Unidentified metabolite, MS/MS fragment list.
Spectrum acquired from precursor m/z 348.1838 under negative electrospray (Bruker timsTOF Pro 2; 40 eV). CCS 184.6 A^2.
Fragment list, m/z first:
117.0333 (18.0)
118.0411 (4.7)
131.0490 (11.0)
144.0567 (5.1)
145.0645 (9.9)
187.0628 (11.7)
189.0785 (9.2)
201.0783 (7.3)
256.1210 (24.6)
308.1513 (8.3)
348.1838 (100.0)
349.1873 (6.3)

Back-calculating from [M-H]-, 348.1838 + 1.0073 yields a neutral mass of 349.1911 Da.
Neutral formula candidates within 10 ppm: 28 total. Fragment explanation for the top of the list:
C17H24FN5O2 -0.9 ppm, 87%
C20H23N5O +2.3 ppm, 95%
C18H28N3O2P -2.4 ppm, 95%
C15H23F4N5 +6.1 ppm, 90%
Rather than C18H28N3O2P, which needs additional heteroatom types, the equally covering C20H23N5O is selected (+2.3 ppm, RDBE 12).
The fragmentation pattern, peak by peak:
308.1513 C17H18N5O-, loss of C3H4
256.1210 C13H14N5O-, loss of toluene (C7H8)
201.0783 C10H9N4O-, loss of C10H13N
189.0785 C9H9N4O-, loss of C11H13N
187.0628 C9H7N4O-, loss of C11H15N
118.0411 C6H4N3-, loss of C14H18N2O
Likely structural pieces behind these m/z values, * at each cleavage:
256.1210 *N1CCCN(C(=O)c2cncc3nc[nH]c23)C(C)C1
118.0411 *c1cncc2nc[nH]c12
It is 4-benzyl-1-{1H-imidazo[4,5-c]pyridine-7-carbonyl}-2-methyl-1,4-diazepane, C20H23N5O; SMILES string CC1CN(Cc2ccccc2)CCCN1C(=O)c1cncc2nc[nH]c12.
